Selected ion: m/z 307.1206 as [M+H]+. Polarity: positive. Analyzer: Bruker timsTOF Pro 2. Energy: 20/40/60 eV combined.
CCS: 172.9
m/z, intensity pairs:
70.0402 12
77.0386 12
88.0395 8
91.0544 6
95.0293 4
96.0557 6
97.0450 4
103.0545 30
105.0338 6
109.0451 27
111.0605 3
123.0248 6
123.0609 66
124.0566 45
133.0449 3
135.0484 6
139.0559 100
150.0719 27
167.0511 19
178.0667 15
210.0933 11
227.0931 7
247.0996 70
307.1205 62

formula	C14H15FN4O3
fragments	247.0996 C12H12FN4O+; 139.0559 C8H8FO+; 124.0566 C7H7FN+; 123.0609 C8H8F+; 103.0545 C8H7+
diagnostic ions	109.0451 = fluorobenzyl, 77.0386 = phenyl
rdbe	9
groups	ester, amide, methoxy, benzene ring, aryl fluoride
smiles	c1(F)ccccc1C(NC(=O)C(C)n1cncn1)C(=O)OC
name	methyl 2-(2-fluorophenyl)-2-[2-(1H-1,2,4-triazol-1-yl)propanamido]acetate
